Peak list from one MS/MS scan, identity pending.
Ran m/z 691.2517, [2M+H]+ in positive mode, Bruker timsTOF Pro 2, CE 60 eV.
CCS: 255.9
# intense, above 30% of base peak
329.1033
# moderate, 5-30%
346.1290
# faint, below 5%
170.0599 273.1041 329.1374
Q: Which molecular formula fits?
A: C19H15N5O2
Q: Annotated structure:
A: Cc1ccc2cc(C(=O)Nc3ccc4[nH]nc(C(N)=O)c4c3)ccc2n1
